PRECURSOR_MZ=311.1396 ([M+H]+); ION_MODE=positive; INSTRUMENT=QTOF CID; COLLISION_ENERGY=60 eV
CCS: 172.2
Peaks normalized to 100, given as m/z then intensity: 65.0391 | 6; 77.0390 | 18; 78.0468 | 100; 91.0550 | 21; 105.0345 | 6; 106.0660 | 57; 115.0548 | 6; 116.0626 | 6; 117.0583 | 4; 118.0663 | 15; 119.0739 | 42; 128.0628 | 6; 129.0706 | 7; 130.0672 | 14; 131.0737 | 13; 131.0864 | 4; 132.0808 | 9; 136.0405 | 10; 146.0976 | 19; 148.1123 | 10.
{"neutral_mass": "310.1317", "candidate_formulas": "C10H20ClFN6O2 (+0.9 ppm), C9H20FN6O3P (+1.5 ppm), C18H18N2O3 (+1.9 ppm), C13H24FO5P (-7.1 ppm); 40 CHNOPSFCl formulas within 10 ppm", "formula": "C18H18N2O3", "smiles": "O=C(Cc1ccccc1[N+](=O)[O-])Nc1cccc2c1CCCC2"}
